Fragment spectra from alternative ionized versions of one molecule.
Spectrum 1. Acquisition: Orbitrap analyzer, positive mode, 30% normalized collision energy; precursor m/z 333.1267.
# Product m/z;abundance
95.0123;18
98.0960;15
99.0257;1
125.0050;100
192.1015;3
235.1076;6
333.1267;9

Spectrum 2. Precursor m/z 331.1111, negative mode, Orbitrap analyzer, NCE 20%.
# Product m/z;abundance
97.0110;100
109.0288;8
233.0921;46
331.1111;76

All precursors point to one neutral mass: 332.1194 from 333.1267 as [M+H]+; 332.1184 from 331.1111 as [M-H]-.
What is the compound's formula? C17H20N2O3S. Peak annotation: from the [M-H]- precursor, 233.0921 C12H13N2O3-; 109.0288 C6H5O2-; 97.0110 C5H5S-. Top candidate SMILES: Cc1csc(C(=O)NCC2CCN(C(=O)c3ccoc3)CC2)c1.
